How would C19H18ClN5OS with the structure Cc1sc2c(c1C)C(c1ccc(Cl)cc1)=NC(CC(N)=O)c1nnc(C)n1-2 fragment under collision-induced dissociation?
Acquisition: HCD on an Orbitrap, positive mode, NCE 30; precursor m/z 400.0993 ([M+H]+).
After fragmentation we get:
strong (>30%): 341.0627 [C17H14ClN4S+] 383.0735 [C19H16ClN4OS+]
medium (5-30%): 218.0751 [C11H12N3S+] 246.0701 [C12H12N3OS+] 289.0569 [C15H14ClN2S+] 314.0518 [C16H13ClN3S+] 340.0672 [C18H15ClN3S+] 342.0704 355.0774 [C18H16ClN4S+] 359.0619 400.1000 [C19H19ClN5OS+]
weak (<5%): 274.0456 [C15H13ClNS+]
